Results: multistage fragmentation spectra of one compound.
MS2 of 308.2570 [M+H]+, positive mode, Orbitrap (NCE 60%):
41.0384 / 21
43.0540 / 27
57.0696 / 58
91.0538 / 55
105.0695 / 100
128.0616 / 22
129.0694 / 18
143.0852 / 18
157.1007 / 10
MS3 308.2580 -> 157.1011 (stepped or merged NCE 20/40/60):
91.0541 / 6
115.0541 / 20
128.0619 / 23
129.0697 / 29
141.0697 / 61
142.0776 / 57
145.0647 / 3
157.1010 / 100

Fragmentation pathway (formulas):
C19H34NO2+ -(C7H21NO2)-> C12H13+
1. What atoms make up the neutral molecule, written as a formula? C19H33NO2
2. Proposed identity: Fingolimod
3. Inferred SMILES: CCCCCCCCc1ccc(CCC(N)(CO)CO)cc1
